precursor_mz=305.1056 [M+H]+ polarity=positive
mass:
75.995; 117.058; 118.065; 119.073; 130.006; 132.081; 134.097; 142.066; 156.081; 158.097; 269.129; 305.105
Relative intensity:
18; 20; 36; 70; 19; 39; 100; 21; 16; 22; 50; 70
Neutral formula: C16H17ClN2O2
Interpreted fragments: 269.129 C16H17N2O2+; 134.097 C9H12N+; 119.073 C8H9N+
Putative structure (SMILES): Cc1cccc2c1N(C(=O)CCc1c(C)noc1Cl)CC2
Instrument: Bruker timsTOF Pro 2
Which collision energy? stepped 20/40/60 eV
CCS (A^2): 162.8
